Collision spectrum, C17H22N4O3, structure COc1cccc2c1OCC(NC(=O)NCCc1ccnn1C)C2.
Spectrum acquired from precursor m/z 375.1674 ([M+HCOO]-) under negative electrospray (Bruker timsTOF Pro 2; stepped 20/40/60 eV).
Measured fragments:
375.1679:4 329.1625:100[C17H21N4O3-] 221.0936:40[C11H13N2O3-] 178.0870:24[C10H12NO2-] 167.0941:7[C7H11N4O-] 163.0633:13[C7H7N4O-] 122.0373:11
Ion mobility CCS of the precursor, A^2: 197.7
